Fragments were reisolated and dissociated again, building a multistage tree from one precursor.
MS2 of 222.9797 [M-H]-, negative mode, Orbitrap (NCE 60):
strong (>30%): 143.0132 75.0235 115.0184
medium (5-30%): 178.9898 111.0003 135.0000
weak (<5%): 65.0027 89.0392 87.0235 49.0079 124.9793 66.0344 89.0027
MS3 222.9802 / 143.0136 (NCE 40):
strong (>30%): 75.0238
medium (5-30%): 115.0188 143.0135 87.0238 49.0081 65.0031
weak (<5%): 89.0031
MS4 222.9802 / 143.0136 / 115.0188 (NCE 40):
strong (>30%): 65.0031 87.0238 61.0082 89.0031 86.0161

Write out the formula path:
C10H4ClO4-, minus CHClO2 gives C9H3O2-, minus CO gives C8H3O-
Identify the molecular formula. C10H5ClO4
In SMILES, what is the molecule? c12cc(Cl)ccc1oc(C(=O)O)cc2=O
